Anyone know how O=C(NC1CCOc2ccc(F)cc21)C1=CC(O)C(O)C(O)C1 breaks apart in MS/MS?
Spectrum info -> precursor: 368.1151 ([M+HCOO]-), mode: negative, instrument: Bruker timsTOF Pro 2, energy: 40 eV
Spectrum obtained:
over 30%: 111.0444 [C6H7O2-] 146.0251 [C8H4NO2-] 164.0516 [C9H7FNO-] 286.0885 [C16H13FNO3-]
5 to 30%: 81.0332 [C5H5O-] 83.0497 [C5H7O-] 85.0282 [C4H5O2-] 93.0337 [C6H5O-] 98.0241 [C4H4NO2-] 111.0247 [C6H4FO-] 136.0398 [C7H6NO2-] 138.0361 [C7H5FNO-] 166.0674 [C9H9FNO-] 204.0457 205.0680 [C12H10FO2-] 248.0726 [C13H11FNO3-] 258.0567 [C14H9FNO3-]
up to 5%: 109.0279 [C6H5O2-] 136.0187 [C10H2N-] 192.0447 [C13H6NO-]
Ion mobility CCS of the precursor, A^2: 181.6
